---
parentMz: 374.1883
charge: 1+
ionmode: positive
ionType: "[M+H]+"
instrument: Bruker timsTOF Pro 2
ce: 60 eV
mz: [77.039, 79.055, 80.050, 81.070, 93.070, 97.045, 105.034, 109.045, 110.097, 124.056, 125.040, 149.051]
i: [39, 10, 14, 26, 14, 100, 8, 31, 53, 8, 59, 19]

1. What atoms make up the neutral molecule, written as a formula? C20H24FN3O3
2. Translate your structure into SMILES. CC(C)c1noc(C23CCCC2CN(C(C(=O)O)c2ccccc2F)C3)n1
